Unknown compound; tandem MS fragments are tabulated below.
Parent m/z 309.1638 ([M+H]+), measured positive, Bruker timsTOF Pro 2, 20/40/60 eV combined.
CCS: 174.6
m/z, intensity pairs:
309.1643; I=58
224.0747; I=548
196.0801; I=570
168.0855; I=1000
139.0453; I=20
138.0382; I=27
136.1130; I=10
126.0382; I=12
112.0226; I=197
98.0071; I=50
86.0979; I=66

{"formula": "C16H24N2O2S", "smiles": "CCC1CCc2c(sc(=O)n2CC(=O)N2CCCCC2)C1"}
